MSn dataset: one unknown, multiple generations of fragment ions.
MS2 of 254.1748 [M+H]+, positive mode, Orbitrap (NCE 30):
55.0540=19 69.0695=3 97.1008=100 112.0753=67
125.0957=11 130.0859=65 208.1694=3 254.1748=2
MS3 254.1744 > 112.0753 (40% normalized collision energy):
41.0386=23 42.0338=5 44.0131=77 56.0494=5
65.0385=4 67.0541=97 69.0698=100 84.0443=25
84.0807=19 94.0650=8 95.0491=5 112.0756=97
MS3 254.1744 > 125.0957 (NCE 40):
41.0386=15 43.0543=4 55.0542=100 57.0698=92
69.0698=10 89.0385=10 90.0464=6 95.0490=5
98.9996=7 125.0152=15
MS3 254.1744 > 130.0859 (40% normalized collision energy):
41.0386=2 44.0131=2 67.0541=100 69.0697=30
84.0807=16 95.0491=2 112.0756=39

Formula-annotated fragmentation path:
C14H24NO3+ -(C8H14O2)-> C6H10NO+
C14H24NO3+ -(C6H11NO2)-> C8H13O+
C14H24NO3+ -(C8H12O)-> C6H12NO2+
Chemical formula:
C14H23NO3
Propose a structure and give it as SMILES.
O=C(O)C1CCC(NC(=O)C2CCCCCC2)C1
